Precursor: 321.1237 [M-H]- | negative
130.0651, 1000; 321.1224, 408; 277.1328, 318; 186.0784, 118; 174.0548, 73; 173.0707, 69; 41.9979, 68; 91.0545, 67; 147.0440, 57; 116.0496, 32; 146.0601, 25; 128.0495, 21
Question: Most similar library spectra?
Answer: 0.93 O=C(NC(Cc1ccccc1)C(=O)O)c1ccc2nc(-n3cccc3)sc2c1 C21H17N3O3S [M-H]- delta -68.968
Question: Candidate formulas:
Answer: C7H18F4N8S (-0.5 ppm), C14H27ClN2S2 (+1.7 ppm), C19H18N2O3 (-2.4 ppm); 25 CHNOPSFCl formulas within 5 ppm
Question: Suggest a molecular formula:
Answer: C19H18N2O3
Question: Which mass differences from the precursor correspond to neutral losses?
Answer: CO2 (carbon dioxide) to 277.1328
Question: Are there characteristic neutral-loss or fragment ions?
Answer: 41.9979 = cyanate
Question: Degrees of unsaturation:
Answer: 12
Question: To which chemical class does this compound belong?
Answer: Organic acids and derivatives > Carboxylic acids and derivatives
Question: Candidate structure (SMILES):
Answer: Cn1c(C(=O)NC(Cc2ccccc2)C(=O)O)cc2ccccc21
Question: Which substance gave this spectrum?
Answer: EiM08-36801
Question: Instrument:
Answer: Orbitrap ID-X
Question: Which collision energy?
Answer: stepped or merged NCE 20/30/60
